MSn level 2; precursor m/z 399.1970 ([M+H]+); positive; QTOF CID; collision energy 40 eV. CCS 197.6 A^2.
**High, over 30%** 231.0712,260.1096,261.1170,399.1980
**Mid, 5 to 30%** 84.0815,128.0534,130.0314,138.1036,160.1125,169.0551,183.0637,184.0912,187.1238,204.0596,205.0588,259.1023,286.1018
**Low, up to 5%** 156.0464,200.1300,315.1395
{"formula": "C20H26N6OS", "smiles": "CC(C)Cc1nc(CSc2nnc(N3CCCCC3)n2-c2ccccc2)no1"}
